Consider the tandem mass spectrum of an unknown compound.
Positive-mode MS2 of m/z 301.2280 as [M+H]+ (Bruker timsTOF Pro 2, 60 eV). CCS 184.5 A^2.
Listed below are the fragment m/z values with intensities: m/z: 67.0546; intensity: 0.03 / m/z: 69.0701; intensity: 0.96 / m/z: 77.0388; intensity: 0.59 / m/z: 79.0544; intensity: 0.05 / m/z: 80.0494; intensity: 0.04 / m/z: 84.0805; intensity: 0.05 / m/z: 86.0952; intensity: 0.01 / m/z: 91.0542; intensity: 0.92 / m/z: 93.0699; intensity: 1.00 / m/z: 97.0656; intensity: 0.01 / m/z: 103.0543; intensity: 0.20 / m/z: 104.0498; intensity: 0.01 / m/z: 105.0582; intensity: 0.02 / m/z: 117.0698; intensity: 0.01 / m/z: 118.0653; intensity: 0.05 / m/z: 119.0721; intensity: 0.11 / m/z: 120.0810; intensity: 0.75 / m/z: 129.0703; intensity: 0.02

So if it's [M+H]+, the molecule itself is 301.2280 - 1.0073 = 300.2207 Da.
With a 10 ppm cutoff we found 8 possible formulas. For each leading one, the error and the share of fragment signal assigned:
C19H28N2O +1.9 ppm, 97%
C16H29FN2O2 -1.9 ppm, 45%
C12H25FN8 +7.0 ppm, 91%
The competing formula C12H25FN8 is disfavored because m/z 97.0656, explained by C19H28N2O as C6H9O+, is not a subformula ion of it.
Formula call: C19H28N2O | +1.9 ppm | RDBE 7
Fragments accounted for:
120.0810 C8H10N+, loss of C11H19NO
119.0721 C8H9N+, loss of C11H20NO
103.0543 C8H7+, loss of C11H22N2O
93.0699 C7H9+, loss of C12H20N2O
91.0542 C7H7+, loss of C12H22N2O; benzyl/tropylium
84.0805 C5H10N+, loss of C14H19NO; tetrahydropyridinium (piperidine type)
79.0544 C6H7+, loss of C13H22N2O
77.0388 C6H5+, loss of C13H24N2O; phenyl
69.0701 C5H9+, loss of C14H20N2O
So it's O=C(NCc1ccc(CN2CCCCC2)cc1)C1CCCC1, which fits C19H28N2O.
